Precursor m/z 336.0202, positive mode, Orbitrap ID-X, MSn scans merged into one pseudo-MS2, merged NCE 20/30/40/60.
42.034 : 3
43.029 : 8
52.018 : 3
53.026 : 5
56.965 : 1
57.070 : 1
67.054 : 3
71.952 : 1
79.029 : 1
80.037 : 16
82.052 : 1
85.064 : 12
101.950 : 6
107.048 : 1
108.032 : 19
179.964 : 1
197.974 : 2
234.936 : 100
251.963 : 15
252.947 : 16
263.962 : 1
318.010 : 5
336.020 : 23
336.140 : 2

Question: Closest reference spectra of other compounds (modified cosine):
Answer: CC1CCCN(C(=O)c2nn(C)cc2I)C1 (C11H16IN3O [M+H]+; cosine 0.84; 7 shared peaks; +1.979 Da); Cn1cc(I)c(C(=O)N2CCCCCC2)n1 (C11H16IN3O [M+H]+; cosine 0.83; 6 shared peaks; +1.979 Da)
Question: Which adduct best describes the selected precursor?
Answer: [M+H]+
Question: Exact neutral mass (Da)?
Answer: 335.0131
Question: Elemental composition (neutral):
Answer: C10H14IN3O2
Question: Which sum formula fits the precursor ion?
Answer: C10H15IN3O2+
Question: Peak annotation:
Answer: 251.963 C5H7IN3O+; 234.936 C5H4IN2O+; 108.032 C5H4N2O+; 85.064 C5H9O+; 80.037 C4H4N2+
Question: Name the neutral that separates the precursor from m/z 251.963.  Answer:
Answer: C5H8O
Question: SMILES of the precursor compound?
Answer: C1CCOC1CNC(=O)c1nn(C)cc1I
